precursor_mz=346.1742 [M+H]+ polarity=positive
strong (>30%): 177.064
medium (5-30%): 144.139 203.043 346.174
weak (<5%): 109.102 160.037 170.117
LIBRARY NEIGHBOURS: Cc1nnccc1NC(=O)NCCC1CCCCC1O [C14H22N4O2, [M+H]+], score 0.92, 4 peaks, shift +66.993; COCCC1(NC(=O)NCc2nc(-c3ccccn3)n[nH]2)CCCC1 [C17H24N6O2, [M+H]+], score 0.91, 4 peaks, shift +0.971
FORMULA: C16H22F3N3O2
FRAGMENTS: 203.043 C8H6F3N2O+, 177.064 C7H8F3N2+, 144.139 C8H18NO+
GROUPS: alcohol; urea; pyridine; trifluoromethyl
SMILES: n1c(CNC(=O)NC(CO)C2CCCCC2)cccc1C(F)(F)F
NAME: 1-(1-cyclohexyl-2-hydroxyethyl)-3-{[6-(trifluoromethyl)pyridin-2-yl]methyl}urea
INSTRUMENT: Bruker timsTOF Pro 2
COLLISION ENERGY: 20 eV
CCS: 180.2
